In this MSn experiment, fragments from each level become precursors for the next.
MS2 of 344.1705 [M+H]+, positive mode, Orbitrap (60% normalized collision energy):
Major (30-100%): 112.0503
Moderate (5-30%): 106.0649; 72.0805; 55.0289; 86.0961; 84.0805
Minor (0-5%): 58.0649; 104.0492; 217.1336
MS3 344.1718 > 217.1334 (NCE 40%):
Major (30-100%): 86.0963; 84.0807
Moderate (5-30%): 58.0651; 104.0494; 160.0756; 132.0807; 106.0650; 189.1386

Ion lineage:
C17H22N5O3+ -(C4H5N3O2)-> C13H17N2O+
{"formula": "C17H21N5O3", "smiles": "CCN(C(=O)Cn1ncn(C)c1=O)C1CCN(c2ccccc2)C1=O"}
